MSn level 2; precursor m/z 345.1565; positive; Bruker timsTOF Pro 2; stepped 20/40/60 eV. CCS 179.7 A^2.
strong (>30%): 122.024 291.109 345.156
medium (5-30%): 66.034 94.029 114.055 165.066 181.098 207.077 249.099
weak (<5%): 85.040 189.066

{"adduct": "[M+H]+", "formula": "C17H20N4O4", "groups": "amide, pyridine, morpholine", "smiles": "Cc1nnc(C2CN(C(=O)c3ccnc(OC4CCC4)c3)CCO2)o1"}
